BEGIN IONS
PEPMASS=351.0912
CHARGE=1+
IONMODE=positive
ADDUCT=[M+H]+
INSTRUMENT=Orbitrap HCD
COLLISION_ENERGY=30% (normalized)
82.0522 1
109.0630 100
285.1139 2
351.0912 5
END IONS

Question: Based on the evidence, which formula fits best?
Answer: C18H14N4O2S
Question: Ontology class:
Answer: Benzene and substituted derivatives / Biphenyls and derivatives
Question: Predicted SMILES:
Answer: N#Cc1ccc(-c2ccc(S(=O)(=O)Nc3cccc(N)n3)cc2)cc1
